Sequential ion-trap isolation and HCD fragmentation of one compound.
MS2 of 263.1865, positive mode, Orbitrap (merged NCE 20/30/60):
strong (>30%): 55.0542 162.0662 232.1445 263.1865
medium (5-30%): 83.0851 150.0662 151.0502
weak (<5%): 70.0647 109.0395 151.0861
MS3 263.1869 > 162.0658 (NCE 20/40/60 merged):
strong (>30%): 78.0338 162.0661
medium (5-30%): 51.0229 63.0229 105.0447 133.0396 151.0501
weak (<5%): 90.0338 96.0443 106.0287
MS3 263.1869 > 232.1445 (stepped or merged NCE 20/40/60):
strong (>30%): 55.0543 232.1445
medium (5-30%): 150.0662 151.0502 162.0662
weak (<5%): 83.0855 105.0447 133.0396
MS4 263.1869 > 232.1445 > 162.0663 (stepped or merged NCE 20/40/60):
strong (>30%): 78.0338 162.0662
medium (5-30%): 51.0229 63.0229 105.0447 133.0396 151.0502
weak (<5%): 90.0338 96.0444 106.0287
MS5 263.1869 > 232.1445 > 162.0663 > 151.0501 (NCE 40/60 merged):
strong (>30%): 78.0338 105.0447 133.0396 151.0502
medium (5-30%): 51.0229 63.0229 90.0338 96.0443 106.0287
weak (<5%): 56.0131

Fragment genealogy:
C14H23N4O+ -(C6H15N)-> C8H8N3O+
C14H23N4O+ -(CH5N)-> C13H18N3O+ -(C5H10)-> C8H8N3O+
1. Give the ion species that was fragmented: [M+H]+
2. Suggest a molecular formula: C14H22N4O
3. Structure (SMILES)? N(C(=O)NC)c1cnc(N2CCCCC2C)c(C)c1
